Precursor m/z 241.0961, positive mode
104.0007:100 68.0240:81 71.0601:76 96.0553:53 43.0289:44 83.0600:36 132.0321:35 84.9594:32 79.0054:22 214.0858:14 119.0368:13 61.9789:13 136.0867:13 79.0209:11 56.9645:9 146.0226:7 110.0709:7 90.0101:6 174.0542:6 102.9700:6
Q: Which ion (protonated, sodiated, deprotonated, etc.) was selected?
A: [M+H]+
Q: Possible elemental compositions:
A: C9H13ClN6 (-0.8 ppm), C9H12F4N2O (+1.0 ppm), C11H16ClF3 (-1.8 ppm), C8H17ClN2O4 (+4.7 ppm); 8 CHNOPSFCl formulas within 5 ppm
Q: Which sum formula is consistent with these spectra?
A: C9H13ClN6
Q: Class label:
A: Aminotriazines
Q: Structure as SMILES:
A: CCNc1nc(Cl)nc(NC(C)(C)C#N)n1
Q: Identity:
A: Cyanazine
Q: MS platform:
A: Orbitrap ID-X
Q: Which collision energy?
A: NCE 60
